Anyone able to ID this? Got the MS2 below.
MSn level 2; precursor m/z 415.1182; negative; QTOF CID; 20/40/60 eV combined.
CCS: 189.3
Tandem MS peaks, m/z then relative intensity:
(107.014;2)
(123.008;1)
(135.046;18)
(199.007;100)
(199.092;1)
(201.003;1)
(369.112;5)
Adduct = [M+HCOO]-
Formula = C16H22N2O6S
Name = 3-(2,3-dihydro-1,4-benzodioxine-6-sulfonyl)-N-{[(propan-2-yl)carbamoyl]methyl}propanamide
Smiles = CC(C)NC(=O)CNC(=O)CCS(=O)(=O)c1ccc2c(c1)OCCO2
